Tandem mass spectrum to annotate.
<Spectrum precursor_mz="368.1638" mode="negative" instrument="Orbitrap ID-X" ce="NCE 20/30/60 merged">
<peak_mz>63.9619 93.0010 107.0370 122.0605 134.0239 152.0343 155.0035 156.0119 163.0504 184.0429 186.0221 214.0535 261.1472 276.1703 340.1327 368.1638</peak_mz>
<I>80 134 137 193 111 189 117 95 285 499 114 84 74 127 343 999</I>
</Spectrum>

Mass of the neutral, [M-H]- basis: 368.1638 + 1.0073 = 369.1711 Da
Mass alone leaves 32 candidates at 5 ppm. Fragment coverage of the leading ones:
C12H28ClN7O2S -0.8 ppm, 85%
C17H27N3O4S -3.1 ppm, 100%
C15H21F2N7O2 -3.8 ppm, 85%
C13H23N9O2S +4.2 ppm, 72%
C10H27N9O2S2 -5.0 ppm, 77%
Assigning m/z 155.0035 as C6H5NO2S- works for C17H27N3O4S; the same peak has no subformula in C15H21F2N7O2.
Note: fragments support C17H27N3O4S best. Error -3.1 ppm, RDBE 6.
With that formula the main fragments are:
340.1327 C15H22N3O4S-, loss of ethylene (C2H4)
276.1703 C15H22N3O2-, loss of C2H4O2S
186.0221 C7H8NO3S-, loss of C10H18N2O
184.0429 C8H10NO2S-, loss of C9H16N2O2
163.0504 C8H7N2O2-, loss of C9H19NO2S
155.0035 C6H5NO2S-, loss of C11H21N2O2
122.0605 C7H8NO-, loss of C10H18N2O3S
107.0370 C6H5NO-, loss of C11H21N2O3S
93.0010 C2H5O2S-, loss of C15H21N3O2
Which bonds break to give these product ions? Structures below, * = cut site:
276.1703 *c1cc(C(=O)NCC2CCCN2CC)c(OC)cc1N
186.0221 *c1cc(S(*)(=O)=O)c(N)cc1OC
184.0429 *c1cc(N)c(S(=O)(=O)CC)cc1*
163.0504 *NC(=O)c1cc(*)c(N)cc1OC
Compound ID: amisulpride; molecular formula C17H27N3O4S; SMILES N(CC1CCCN1CC)C(=O)c1cc(S(=O)(=O)CC)c(N)cc1OC
Q: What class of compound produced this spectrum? Benzene and substituted derivatives / Benzoic acids and derivatives
